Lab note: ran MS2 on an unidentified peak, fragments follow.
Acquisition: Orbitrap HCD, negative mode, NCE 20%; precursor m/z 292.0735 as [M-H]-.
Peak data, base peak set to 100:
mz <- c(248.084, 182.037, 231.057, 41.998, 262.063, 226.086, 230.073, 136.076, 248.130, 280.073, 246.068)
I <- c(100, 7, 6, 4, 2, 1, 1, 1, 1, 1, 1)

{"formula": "C15H16ClNO3", "smiles": "O=C(CC1C=CCC1)NC(C(=O)O)c1ccc(Cl)cc1"}
